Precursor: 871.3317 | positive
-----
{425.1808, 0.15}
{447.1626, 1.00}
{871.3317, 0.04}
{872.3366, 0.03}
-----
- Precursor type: [2M+Na]+
- Molecular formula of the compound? C20H23F3N4O3
- How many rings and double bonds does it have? 10
- MS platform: Bruker timsTOF Pro 2
- Which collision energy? 20 eV
- CCS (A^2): 281.2
